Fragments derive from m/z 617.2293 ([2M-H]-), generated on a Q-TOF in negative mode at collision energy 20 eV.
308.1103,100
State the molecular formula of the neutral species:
C16H17F2NO3
Main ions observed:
308.1103 C16H16F2NO3-
